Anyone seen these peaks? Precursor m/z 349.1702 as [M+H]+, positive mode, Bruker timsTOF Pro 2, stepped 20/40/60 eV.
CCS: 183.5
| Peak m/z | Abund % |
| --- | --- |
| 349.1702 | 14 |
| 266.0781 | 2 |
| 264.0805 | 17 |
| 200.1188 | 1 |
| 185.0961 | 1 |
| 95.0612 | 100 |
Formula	C17H24N4O2S
Groups	aniline nitrogen, sulfonamide, benzene ring, piperidine, imidazole
Smiles	Cc1ccc(S(=O)(=O)N2CCCCC2)cc1NCc1nccn1C
Name	2-methyl-N-[(1-methyl-1H-imidazol-2-yl)methyl]-5-(piperidine-1-sulfonyl)aniline
